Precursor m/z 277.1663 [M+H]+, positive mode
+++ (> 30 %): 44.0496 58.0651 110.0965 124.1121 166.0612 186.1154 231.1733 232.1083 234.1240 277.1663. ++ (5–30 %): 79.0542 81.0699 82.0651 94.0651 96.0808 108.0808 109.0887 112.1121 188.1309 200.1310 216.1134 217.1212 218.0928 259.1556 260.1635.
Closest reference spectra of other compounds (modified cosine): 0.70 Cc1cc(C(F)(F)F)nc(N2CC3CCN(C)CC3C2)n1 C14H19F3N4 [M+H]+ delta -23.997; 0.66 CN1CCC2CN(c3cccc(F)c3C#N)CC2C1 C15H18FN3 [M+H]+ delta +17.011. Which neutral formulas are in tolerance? C14H20N4O2 (+1.4 ppm), C11H21FN4O3 (-2.7 ppm), C14H28OS2 (+3.1 ppm), C9H21ClN8 (+4.5 ppm), C12H25N2O3P (-4.5 ppm). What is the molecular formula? C14H20N4O2. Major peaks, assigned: 110.0965 C7H12N+, 58.0651 C3H8N+, 44.0496 C2H6N+. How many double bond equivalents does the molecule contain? 7. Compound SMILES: Cc1nc(N2CC3CCN(C)CC3C2)ccc1[N+](=O)[O-]. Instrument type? Orbitrap ID-X. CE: 45% (normalized).
